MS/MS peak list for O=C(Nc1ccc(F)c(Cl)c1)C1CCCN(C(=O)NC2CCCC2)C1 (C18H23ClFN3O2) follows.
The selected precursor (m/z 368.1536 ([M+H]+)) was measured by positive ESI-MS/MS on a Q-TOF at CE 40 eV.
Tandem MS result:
BIG PEAKS (30-100%):
84.081, 112.076
MID-SIZE PEAKS (5-30%):
155.082, 228.059, 239.076, 255.070, 257.081
SMALL PEAKS (0-5%):
171.997
Ion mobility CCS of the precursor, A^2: 192.6
